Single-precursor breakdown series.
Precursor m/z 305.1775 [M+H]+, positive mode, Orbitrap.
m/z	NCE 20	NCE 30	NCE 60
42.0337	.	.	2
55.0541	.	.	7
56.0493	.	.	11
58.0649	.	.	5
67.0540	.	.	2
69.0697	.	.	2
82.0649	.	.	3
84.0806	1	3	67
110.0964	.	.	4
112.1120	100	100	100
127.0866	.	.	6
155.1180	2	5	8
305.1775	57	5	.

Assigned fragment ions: 112.1120 C7H14N+, 84.0806 C5H10N+, 56.0493 C3H6N+
MolecularFormula: C16H21FN4O
Annotation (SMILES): CCN1CCCC1CNc1nnc(Cc2ccccc2F)o1
